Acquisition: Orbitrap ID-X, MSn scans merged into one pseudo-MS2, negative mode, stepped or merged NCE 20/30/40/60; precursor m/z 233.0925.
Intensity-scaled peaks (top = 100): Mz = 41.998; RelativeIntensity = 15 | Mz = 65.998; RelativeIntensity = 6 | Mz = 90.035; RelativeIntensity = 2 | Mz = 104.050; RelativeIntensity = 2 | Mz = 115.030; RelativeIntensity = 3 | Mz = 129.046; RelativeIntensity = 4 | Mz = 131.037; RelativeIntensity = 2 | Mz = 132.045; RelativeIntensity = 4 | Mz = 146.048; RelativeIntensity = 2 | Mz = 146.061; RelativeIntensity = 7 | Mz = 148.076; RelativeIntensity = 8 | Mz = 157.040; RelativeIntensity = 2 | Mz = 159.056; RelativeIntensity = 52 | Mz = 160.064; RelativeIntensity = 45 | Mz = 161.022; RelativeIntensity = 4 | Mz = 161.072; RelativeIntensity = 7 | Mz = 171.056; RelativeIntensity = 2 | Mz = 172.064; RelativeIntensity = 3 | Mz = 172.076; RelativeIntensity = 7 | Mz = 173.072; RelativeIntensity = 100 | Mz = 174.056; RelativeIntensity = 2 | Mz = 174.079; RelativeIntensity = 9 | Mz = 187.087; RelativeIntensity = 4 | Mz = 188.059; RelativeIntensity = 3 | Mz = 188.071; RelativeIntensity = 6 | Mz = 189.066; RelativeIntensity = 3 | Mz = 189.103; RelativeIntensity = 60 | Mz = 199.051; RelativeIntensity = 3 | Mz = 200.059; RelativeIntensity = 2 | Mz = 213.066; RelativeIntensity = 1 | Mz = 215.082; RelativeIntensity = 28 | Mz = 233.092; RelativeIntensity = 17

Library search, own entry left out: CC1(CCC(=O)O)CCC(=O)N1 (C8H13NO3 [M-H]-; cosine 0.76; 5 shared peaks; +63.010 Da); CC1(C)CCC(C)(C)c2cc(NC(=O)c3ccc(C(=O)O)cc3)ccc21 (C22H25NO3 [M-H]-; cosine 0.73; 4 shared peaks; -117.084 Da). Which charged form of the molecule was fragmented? [M-H]-. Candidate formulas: C7H14F4N2O2 (+2.7 ppm), C12H14N2O3 (-2.8 ppm), C12H17ClF2 (+4.7 ppm); 6 CHNOPSFCl formulas within 5 ppm. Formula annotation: C12H14N2O3. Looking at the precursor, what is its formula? C12H13N2O3-. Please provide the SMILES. Cc1noc2nc(C)c(CCC(=O)O)c(C)c12.
